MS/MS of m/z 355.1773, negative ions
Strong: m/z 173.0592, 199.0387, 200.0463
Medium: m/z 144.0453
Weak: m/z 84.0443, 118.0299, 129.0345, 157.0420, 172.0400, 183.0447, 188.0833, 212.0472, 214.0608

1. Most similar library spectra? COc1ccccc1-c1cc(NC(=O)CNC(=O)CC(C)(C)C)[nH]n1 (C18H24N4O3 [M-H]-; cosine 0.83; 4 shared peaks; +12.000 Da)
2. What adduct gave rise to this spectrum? [M-H]-
3. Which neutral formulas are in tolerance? C19H24N4O3 (-0.7 ppm), C12H29N4O6P (+5.9 ppm), C13H26F2N4O5 (-7.2 ppm), C9H22F6N8 (-7.3 ppm), C14H30FN2O5P (-8.6 ppm); 51 CHNOPSFCl formulas within 10 ppm
4. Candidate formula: C19H24N4O3
5. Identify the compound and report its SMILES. COc1ccccc1-c1cc(NC(=O)C(C(C)C)N2CCCC2=O)n[nH]1
6. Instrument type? Bruker timsTOF Pro 2
7. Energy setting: 60 eV
8. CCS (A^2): 194.1
